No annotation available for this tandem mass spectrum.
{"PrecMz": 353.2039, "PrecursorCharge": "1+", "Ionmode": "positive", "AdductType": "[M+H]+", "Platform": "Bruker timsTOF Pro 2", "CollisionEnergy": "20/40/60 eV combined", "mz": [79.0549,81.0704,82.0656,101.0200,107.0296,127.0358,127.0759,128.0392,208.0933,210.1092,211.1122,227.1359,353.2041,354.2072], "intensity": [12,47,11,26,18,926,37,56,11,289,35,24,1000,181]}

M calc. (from [M+H]+): 353.2039 - 1.0073 = 352.1966 Da
10 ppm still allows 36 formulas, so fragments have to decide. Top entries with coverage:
C14H32N4O2S2 -0.1 ppm, 80%
C19H26F2N2O2 +1.1 ppm, 87%
C13H28N4O7 +2.3 ppm, 80%
C12H23F3N8O +5.5 ppm, 65%
C15H22F2N8 +8.7 ppm, 81%
No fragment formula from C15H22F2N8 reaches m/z 127.0759, yet C19H26F2N2O2 explains it as C7H11O2+.
Best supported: C19H26F2N2O2, mass error +1.1 ppm, RDBE 7.
Annotated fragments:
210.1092 C12H14F2N+, loss of C7H13NO2
127.0759 C7H11O2+, loss of C12H16F2N2
127.0358 C7H5F2+, loss of C12H22N2O2
81.0704 C6H9+, loss of C13H18F2N2O2
Suggested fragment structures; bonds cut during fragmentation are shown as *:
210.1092 *C1CCN(Cc2ccc(F)c(F)c2)CC1
127.0759 *C(=O)C1CCOC(C)C1
127.0358 *Cc1ccc(F)c(F)c1
The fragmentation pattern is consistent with CC1CC(C(=O)NC2CCN(Cc3ccc(F)c(F)c3)CC2)CCO1, formula C19H26F2N2O2.
